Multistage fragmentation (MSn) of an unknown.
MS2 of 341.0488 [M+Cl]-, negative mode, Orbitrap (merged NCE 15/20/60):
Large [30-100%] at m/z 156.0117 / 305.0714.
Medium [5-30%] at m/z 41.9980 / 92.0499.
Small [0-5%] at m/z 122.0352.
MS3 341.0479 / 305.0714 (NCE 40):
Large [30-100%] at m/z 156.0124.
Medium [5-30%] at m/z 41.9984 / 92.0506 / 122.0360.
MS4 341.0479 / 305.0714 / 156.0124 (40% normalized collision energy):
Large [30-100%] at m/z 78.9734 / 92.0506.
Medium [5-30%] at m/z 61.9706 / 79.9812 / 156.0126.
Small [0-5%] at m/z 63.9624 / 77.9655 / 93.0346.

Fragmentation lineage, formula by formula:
C13H14ClN4O3S-, minus ClH gives C13H13N4O3S-, minus C7H7N3O gives C6H6NO2S-
Formula	C13H14N4O3S
Smiles	O=C(NCCNS(=O)(=O)c1ccccc1)c1cnccn1
